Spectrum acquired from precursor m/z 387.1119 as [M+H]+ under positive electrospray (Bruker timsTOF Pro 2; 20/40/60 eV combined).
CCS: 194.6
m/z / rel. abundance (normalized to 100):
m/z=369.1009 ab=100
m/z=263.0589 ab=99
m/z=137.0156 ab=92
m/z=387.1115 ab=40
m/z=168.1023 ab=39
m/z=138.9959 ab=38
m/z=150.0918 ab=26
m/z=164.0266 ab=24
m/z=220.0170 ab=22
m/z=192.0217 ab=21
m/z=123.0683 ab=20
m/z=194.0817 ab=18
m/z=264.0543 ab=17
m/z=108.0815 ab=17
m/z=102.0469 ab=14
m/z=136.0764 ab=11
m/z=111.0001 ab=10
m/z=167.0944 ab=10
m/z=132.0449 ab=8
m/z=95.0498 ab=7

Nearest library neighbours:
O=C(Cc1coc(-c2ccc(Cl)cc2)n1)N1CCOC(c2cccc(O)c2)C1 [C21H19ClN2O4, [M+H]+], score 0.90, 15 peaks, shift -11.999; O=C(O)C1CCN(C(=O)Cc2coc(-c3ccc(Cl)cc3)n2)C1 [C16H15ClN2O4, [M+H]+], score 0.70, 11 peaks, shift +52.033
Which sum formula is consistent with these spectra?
C20H19ClN2O4
Structural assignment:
Cc1ccc(C2CN(C(=O)Cc3coc(-c4ccc(Cl)cc4)n3)CCO2)o1
